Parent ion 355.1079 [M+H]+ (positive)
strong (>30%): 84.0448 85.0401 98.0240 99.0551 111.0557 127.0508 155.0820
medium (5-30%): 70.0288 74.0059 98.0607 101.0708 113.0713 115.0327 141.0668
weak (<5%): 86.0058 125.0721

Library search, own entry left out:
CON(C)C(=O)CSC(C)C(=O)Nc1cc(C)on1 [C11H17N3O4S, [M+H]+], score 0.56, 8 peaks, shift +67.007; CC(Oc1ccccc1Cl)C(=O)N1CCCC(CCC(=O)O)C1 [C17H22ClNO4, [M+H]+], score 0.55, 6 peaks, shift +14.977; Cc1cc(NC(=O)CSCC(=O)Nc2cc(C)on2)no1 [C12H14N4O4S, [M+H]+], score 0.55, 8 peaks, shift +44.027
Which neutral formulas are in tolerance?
C14H18N4O5S (+2.4 ppm), C13H20ClFN2O6 (+3.5 ppm), C18H20ClFO4 (-7.9 ppm); 114 CHNOPSFCl formulas within 10 ppm
Molecular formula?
C14H18N4O5S
Product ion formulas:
155.0820 C7H11N2O2+, 111.0557 C5H7N2O+, 98.0240 C4H4NO2+
Proposed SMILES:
CCN(C(=O)CSCC(=O)Nc1cc(C)on1)C1CC(=O)NC1=O
MS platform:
Bruker timsTOF Pro 2
CE:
60 eV
CCS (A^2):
175.7
